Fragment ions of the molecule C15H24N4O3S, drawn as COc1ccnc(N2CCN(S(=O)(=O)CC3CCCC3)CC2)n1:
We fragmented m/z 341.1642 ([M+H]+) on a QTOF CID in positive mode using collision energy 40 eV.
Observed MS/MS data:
over 30%: [152.083 [C7H10N3O+] / 126.067 [C5H8N3O+]]
5 to 30%: [341.165 [C15H25N4O3S+] / 195.125 [C9H15N4O+] / 193.109 [C9H13N4O+] / 138.067 [C6H8N3O+] / 83.086 [C6H11+]]
up to 5%: [178.098 [C9H12N3O+] / 164.083 [C8H10N3O+] / 150.067 [C7H8N3O+] / 139.074 / 109.040 [C5H5N2O+]]
Collision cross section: 176.3
